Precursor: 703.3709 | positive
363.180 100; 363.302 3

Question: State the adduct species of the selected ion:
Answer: [2M+Na]+
Question: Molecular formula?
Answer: C19H24N4O2
Question: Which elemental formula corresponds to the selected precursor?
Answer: C38H48N8NaO4+
Question: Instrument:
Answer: Bruker timsTOF Pro 2
Question: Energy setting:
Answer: 60 eV
Question: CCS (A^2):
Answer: 258.7
